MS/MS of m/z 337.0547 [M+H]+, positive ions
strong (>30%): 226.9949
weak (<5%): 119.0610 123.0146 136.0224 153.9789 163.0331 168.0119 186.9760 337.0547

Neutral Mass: 336.0463
Candidate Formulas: C12H12N6O2S2 (+3.3 ppm), C16H16O4S2 (-4.7 ppm), C15H14FN2O2PS (-7.0 ppm); 119 CHNOPSFCl formulas within 10 ppm
Formula: C12H12N6O2S2
Smiles: C=CCn1nnnc1SCC1=Nc2ccccc2S(=O)(=O)N1
Instrument: Bruker timsTOF Pro 2
Collision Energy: 20 eV
Ccs: 172.1
